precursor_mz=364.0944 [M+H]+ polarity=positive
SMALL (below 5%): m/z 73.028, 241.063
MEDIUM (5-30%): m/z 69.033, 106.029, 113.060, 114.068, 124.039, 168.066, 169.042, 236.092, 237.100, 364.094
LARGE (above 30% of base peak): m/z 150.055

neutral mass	363.0874
candidate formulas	C18H18ClNO5 (-0.6 ppm), C12H10F5N7O (+1.2 ppm), C13H27Cl2NO2S2 (+3.0 ppm), C11H14F5N3O5 (+4.9 ppm); 57 CHNOPSFCl formulas within 5 ppm
formula	C18H18ClNO5
smiles	CC(C)(Oc1ccc(Cl)cc1)C(=O)OCCOC(=O)c1cccnc1
name	Etofibrate
instrument	Orbitrap ID-X
collision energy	NCE 20%
